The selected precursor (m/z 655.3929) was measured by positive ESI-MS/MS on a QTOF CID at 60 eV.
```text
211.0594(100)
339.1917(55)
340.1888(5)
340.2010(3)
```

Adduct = [2M+Na]+
Neutral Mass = 316.2012
Formula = C16H24N6O
Smiles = Cc1cc(C)n2nc(CC(=O)N3CCC(N(C)C)CC3)nc2n1
